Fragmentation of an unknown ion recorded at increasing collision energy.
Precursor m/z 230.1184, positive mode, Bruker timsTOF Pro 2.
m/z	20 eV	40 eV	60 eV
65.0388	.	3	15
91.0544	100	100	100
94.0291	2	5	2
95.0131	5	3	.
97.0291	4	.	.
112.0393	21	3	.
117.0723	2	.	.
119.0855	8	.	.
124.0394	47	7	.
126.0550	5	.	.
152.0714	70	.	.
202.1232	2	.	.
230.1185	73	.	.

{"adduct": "[M+H-H2O]+", "fragments": "152.0714 C8H10NO2+; 124.0394 C6H6NO2+; 112.0393 C5H6NO2+; 91.0544 C7H7+", "formula": "C14H17NO3", "smiles": "O=C(O)C1CC1C(=O)NCCCc1ccccc1"}
